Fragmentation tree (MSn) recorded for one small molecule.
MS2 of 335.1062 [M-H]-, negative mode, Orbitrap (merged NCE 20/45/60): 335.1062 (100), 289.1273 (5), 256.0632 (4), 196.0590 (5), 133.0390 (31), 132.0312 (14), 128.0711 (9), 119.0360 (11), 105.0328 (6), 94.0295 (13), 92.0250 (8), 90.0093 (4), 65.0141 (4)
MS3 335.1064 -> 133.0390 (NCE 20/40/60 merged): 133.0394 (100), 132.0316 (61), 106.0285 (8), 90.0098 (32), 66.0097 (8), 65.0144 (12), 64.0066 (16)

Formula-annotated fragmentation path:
C17H12FN6O- -(C12H9FNO)-> C5H3N5-
{"formula": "C17H13FN6O", "smiles": "Fc1cc(CNc2ncnc3[nH]ncc23)ccc1Oc1cccnc1"}
